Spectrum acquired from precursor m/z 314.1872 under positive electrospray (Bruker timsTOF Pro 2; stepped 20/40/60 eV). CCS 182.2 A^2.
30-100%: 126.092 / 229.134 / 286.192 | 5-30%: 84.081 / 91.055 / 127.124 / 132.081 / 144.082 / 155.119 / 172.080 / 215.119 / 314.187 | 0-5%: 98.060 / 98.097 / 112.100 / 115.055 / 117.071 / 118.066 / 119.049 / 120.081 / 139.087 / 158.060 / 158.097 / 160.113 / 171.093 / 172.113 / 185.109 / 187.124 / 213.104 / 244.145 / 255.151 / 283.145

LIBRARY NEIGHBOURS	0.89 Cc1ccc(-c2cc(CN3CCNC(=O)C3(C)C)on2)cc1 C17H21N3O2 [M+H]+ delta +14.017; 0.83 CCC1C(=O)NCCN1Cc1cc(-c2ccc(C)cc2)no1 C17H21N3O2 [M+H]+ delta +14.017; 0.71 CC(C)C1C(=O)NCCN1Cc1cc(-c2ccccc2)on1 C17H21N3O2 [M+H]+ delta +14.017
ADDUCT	[M+H]+
CANDIDATE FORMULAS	C11H23N9S (+0.7 ppm), C18H23N3O2 (+2.9 ppm), C12H25F2N3O4 (-4.4 ppm); 26 CHNOPSFCl formulas within 10 ppm
FORMULA	C18H23N3O2
FRAGMENTS	286.192 C17H24N3O+; 229.134 C14H17N2O+; 126.092 C7H12NO+
NEUTRAL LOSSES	CO (carbon monoxide) to 286.192
RDBE	9
GROUPS	lactam, tertiary amine, benzene ring, piperazine
SMILES	Cc1ccc(-c2cc(CN3CCN(C)C(=O)C3(C)C)on2)cc1
